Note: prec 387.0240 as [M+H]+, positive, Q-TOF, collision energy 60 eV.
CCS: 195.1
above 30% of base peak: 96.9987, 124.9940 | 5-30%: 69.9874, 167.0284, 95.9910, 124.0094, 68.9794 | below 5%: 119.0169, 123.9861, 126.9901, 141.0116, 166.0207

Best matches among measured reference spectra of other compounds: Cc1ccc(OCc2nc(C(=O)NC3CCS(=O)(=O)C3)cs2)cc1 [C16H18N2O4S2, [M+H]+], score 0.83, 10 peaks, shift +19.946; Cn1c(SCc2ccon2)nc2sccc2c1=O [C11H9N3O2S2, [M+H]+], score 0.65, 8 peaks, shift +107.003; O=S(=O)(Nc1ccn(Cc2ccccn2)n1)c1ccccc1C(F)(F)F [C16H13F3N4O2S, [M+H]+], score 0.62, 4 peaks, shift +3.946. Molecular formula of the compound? C15H15ClN2O4S2. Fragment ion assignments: 124.0094 C5H4N2S+; 96.9987 C4H3NS+; 95.9910 C4H2NS+. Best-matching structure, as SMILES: O=C(NC1CCS(=O)(=O)C1)c1csc(COc2ccc(Cl)cc2)n1. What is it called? 2-[(4-chlorophenoxy)methyl]-N-(1,1-dioxo-1lambda6-thiolan-3-yl)-1,3-thiazole-4-carboxamide.
